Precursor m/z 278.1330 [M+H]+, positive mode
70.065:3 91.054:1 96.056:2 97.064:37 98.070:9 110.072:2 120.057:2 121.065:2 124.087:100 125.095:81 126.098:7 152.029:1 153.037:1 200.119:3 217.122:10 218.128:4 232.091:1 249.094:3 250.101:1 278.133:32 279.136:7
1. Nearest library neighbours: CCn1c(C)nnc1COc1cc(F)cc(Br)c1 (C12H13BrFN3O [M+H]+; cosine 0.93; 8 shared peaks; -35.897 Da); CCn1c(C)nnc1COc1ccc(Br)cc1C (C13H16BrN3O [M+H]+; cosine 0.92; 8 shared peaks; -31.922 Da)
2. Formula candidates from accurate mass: C9H14F3N7 (-2.0 ppm), C8H18F3N3O4 (+2.8 ppm), C14H19N3OS (+3.0 ppm); 20 CHNOPSFCl formulas within 10 ppm
3. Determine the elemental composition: C14H19N3OS
4. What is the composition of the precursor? C14H20N3OS+
5. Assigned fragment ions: 249.094 C12H15N3OS+, 217.122 C12H15N3O+, 124.087 C6H10N3+
6. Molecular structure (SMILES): CCSc1ccccc1OCc1nnc(C)n1CC
7. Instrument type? Bruker timsTOF Pro 2
8. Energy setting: stepped 20/40/60 eV
9. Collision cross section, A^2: 163.5
